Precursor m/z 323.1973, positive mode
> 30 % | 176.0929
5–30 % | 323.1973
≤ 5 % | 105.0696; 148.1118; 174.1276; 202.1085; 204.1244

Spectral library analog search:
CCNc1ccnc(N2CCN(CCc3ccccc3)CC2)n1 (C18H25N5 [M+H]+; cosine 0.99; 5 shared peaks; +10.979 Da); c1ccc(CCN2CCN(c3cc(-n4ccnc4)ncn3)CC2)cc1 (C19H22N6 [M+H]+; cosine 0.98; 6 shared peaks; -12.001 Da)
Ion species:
[M+H]+
Exact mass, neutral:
322.1906
Molecular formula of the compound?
C18H22N6
Main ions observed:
202.1085 C10H12N5+, 176.0929 C8H10N5+, 174.1276 C12H16N+
What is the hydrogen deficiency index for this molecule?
11
Moieties:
tertiary amine, benzene ring, piperazine, imidazole, pyrimidine
Give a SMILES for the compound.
N1(c2ncnc3c2ncn3C)CCN(CCc2ccccc2)CC1
Instrument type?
Orbitrap ID-X
CE:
NCE 30
